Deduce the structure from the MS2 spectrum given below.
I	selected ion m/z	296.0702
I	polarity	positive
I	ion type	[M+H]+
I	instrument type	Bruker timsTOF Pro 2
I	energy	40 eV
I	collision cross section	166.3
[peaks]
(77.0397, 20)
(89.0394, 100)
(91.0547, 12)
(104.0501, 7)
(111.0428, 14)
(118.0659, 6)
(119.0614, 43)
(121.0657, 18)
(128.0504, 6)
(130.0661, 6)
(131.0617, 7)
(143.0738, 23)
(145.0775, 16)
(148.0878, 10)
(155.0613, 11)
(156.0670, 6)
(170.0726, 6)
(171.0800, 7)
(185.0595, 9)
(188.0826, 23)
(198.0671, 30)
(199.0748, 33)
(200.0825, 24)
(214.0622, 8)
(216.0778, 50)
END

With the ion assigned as [M+H]+, the free molecule has mass 296.0702 - 1.0073 = 295.0629.
At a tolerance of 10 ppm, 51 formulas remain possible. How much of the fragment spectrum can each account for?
C12H13N3O4S +0.8 ppm, 100%
C7H8F3N7O3 -3.9 ppm, 100%
C9H11F2N3O6 +4.5 ppm, 100%
Same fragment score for C12H13N3O4S and C7H8F3N7O3; reported formula C12H13N3O4S (error +0.8 ppm, RDBE 8).
Interpreting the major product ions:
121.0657 C8H9O+, loss of C4H5N3O3S
91.0547 C7H7+, loss of C5H7N3O4S; benzyl/tropylium
89.0394 C7H5+, loss of C5H9N3O4S
77.0397 C6H5+, loss of C6H9N3O4S; phenyl
Our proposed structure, O=S(=O)(Nc1ccc(O)nn1)c1cccc(COC)c1, matches the formula C12H13N3O4S.
